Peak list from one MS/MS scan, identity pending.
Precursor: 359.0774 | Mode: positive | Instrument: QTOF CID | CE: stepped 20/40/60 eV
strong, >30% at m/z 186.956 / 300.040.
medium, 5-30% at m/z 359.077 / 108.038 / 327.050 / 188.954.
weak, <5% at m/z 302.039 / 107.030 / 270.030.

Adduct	[M+H]+
Neutral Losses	CH4O (methanol) to 327.050
Formula	C15H20BrFN2O2
Smiles	C1(COC)(C(=O)NC)CCCN1Cc1ccc(F)c(Br)c1
